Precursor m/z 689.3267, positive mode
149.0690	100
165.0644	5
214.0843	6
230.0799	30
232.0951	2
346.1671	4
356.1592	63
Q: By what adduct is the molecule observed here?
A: [2M+Na]+
Q: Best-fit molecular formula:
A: C17H23N3O4
Q: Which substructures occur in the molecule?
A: amide, benzene ring
Q: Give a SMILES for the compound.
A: CCOc1ccc(-c2nonc2NC(=O)CC(C)C)cc1OCC
Q: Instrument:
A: Bruker timsTOF Pro 2
Q: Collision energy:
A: 60 eV
Q: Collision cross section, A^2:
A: 283.5
